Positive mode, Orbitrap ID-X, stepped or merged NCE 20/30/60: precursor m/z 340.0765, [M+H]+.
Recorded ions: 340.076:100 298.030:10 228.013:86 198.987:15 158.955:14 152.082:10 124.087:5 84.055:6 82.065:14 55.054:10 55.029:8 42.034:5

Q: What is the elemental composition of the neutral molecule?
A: C13H18BrN5O
Q: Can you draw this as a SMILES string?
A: CC(C)c1noc(CN2CC(Cn3cc(Br)cn3)C2)n1
